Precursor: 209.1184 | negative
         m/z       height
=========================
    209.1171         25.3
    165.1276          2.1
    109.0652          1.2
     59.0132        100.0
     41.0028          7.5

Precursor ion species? [M-H]-
What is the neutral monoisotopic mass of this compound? 210.1256
Candidate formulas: C12H18O3 (+0.4 ppm), C10H20F2S (+1.4 ppm), C5H18N6OS (-2.9 ppm), C7H19ClN4O (+4.5 ppm)
Give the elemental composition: C12H18O3
Identify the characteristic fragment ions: 59.0132 = acetate or sugar cross-ring ion
Classification: Lipids and lipid-like molecules / Fatty Acyls
Anyone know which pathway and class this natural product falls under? Fatty acids; Octadecanoids
Connectivity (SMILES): CCC=CCC1C(=O)CCC1CC(=O)O
Identify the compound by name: Jasmonic acid
Instrument: Orbitrap ID-X
Which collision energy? merged NCE 20/30/60
